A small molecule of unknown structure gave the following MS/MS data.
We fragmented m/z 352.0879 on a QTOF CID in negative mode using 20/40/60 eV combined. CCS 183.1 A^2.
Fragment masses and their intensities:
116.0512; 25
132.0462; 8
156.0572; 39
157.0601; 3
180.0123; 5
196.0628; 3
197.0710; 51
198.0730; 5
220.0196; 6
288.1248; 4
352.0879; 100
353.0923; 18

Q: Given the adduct [M-H]-, what is the neutral mass? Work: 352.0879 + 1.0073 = 353.0952 Da.
Formula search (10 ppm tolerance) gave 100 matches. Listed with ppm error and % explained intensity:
C17H15N5O2S +1.5 ppm, 89%
C14H16FN5O3S -1.7 ppm, 89%
C12H10F3N9O -2.4 ppm, 87%
C14H13F6N3O -3.1 ppm, 87%
C15H20N3O3PS -3.2 ppm, 89%
Equal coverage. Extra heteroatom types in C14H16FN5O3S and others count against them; C17H15N5O2S stands (+1.5 ppm, RDBE 13).
The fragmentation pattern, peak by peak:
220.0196 C9H6N3O2S-, loss of C8H8N2
180.0123 C8H6NO2S-, loss of C9H8N4
156.0572 C9H6N3-, loss of C8H8N2O2S
116.0512 C8H6N-, loss of C9H8N4O2S
Proposed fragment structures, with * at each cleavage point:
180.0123 *S(=O)(=O)c1ccc(C#N)cc1C
156.0572 *c1nncn1Cc1ccccc1
116.0512 *c1ccc(C#N)cc1C
On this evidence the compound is N-(4-benzyl-4H-1,2,4-triazol-3-yl)-4-cyano-2-methylbenzene-1-sulfonamide (C17H15N5O2S), SMILES Cc1cc(C#N)ccc1S(=O)(=O)Nc1nncn1Cc1ccccc1.
